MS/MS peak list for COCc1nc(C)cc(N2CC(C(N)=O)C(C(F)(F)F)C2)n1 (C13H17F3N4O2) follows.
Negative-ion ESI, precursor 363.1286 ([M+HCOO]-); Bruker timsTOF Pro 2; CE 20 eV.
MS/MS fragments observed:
92.0141 0.05; 112.0205 0.26; 132.0264 0.08; 152.0829 0.34; 257.1048 0.87
277.1105 0.37; 297.1167 1.00; 317.1230 0.06
